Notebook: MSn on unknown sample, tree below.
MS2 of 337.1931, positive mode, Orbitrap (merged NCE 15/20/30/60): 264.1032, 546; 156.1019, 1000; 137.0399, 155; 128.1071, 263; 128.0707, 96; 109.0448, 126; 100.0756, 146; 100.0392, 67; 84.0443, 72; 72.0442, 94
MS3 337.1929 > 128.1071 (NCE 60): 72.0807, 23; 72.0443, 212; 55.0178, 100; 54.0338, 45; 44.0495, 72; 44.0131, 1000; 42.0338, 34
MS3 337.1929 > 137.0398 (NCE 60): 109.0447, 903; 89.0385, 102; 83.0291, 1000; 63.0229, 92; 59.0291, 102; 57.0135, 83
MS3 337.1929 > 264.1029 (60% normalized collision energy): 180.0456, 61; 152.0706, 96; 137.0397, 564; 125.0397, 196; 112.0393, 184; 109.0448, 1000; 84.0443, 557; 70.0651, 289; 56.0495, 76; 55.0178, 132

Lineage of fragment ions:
C18H26FN2O3+ -(C11H12FNO2)-> C7H14NO+
C18H26FN2O3+ -(C10H20N2O2)-> C8H6FO+
C18H26FN2O3+ -(C4H11N)-> C14H15FNO3+
- Precursor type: [M+H]+
- What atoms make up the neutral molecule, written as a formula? C18H25FN2O3
- Deduced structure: CCN(CC)C(=O)CCC(=O)N1CCC(Oc2cccc(F)c2)C1
